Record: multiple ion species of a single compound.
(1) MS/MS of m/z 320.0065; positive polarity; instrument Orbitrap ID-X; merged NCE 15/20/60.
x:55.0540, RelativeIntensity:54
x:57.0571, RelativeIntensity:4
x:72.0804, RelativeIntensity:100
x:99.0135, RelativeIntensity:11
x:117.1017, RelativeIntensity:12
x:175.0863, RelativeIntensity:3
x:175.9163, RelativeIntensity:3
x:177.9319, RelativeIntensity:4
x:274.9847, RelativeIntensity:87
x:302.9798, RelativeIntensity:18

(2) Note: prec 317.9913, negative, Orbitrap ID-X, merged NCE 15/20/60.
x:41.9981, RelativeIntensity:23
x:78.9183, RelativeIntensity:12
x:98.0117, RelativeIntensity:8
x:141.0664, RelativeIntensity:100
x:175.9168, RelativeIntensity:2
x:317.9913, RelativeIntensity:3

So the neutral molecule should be 318.9992 from 320.0065 as [M+H]+, 318.9986 from 317.9913 as [M-H]-.
Q: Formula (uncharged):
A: C10H14BrN3O2S
Q: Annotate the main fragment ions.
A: from the [M+H]+ precursor, 302.9798 C10H12BrN2O2S+, 274.9847 C9H12BrN2OS+, 117.1017 C5H13N2O+, 72.0804 C4H10N+, 55.0540 C4H7+
Q: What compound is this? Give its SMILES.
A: CC(C)C(NC(=O)Nc1cscc1Br)C(N)=O
